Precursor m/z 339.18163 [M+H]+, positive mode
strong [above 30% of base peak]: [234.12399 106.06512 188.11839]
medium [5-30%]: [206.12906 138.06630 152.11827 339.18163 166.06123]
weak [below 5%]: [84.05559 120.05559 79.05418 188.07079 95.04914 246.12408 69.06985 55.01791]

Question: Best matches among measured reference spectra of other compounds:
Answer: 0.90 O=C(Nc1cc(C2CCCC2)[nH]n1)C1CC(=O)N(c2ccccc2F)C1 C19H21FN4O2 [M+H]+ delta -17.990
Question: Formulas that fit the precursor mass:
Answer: C19H22N4O2 (+0.2 ppm), C9H20F2N10O2 (+1.4 ppm), C14H25F3N4S (-2.5 ppm), C12H19FN10O (+4.8 ppm), C16H28F2O3S (+4.8 ppm); 20 CHNOPSFCl formulas within 5 ppm
Question: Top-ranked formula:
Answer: C19H22N4O2
Question: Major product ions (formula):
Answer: 234.12399 C12H16N3O2+; 206.12906 C11H16N3O+; 188.11839 C11H14N3+; 166.06123 C7H8N3O2+; 152.11827 C8H14N3+; 138.06630 C6H8N3O+; 106.06512 C7H8N+; 84.05559 C3H6N3+
Question: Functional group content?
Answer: amide; lactam; benzene ring; pyrazole
Question: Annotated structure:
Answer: C1CCCC1c1cc(NC(=O)C2CC(=O)N(c3ccccc3)C2)n[nH]1
Question: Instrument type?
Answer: Orbitrap ID-X
Question: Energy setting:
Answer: merged NCE 20/30/60
